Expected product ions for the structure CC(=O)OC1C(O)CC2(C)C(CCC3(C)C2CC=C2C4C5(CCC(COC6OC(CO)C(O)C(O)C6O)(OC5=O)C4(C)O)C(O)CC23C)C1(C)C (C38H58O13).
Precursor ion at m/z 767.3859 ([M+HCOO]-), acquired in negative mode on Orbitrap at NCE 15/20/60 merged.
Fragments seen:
over 30%	59.0135 71.0135
5 to 30%	85.0292 89.0241 95.0133 101.0241 113.0243 119.0347 143.0349 161.0453 179.0556 721.3781
